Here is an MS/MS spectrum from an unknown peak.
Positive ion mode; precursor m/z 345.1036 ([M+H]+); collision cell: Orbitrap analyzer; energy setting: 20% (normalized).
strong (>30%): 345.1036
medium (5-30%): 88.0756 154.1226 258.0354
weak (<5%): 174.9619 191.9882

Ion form [M+H]+; neutral M computed as 345.1036 - 1.0073 = 344.0963.
Mass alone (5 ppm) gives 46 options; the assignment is C15H21ClN2O3S, error +0.5 ppm, RDBE 6.
So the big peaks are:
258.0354 C11H13ClNO2S+, loss of morpholine (C4H9NO)
174.9619 C6H4ClO2S+, loss of C9H18N2O
154.1226 C9H16NO+, loss of C6H6ClNO2S
88.0756 C4H10NO+, loss of C11H12ClNO2S
Fragment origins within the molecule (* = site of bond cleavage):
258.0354 *C1(CNS(=O)(=O)c2ccccc2Cl)CCC1
174.9619 *S(=O)(=O)c1ccccc1Cl
154.1226 *CC1(N2CCOCC2)CCC1
88.0756 *N1CCOCC1
The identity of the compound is O=S(=O)(NCC1(N2CCOCC2)CCC1)c1ccccc1Cl, formula C15H21ClN2O3S.
